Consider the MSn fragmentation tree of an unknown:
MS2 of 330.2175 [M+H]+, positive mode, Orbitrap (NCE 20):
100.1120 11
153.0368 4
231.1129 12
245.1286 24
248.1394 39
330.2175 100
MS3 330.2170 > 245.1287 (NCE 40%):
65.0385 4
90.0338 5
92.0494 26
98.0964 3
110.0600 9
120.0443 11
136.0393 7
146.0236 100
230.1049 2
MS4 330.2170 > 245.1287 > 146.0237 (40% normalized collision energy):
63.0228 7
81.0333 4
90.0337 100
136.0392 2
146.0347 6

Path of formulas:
C19H28N3O2+ -(C5H11N)-> C14H17N2O2+ -(C6H13N)-> C8H4NO2+
1. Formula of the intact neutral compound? C19H27N3O2
2. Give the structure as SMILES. O=C(Nc1cccc(C(=O)N2CCCCC2)c1)NC1CCCCC1
3. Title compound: N-cyclohexyl-N'-[3-(1-piperidinylcarbonyl)phenyl]urea
